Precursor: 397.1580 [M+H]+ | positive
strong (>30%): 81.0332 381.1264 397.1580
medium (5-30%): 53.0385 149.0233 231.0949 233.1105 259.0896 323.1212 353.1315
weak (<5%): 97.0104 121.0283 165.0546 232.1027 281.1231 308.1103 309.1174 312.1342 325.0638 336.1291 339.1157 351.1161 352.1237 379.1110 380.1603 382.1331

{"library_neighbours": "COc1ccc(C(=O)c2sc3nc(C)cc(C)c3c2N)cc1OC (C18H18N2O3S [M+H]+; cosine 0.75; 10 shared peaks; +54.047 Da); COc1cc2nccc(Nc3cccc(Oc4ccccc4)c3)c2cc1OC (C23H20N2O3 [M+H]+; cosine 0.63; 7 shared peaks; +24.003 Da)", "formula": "C22H24N2O3S", "smiles": "CCC1CCc2nc3sc(C(=O)c4cc(OC)ccc4OC)c(N)c3cc2C1", "instrument": "Orbitrap ID-X", "collision_energy": "merged NCE 20/60"}
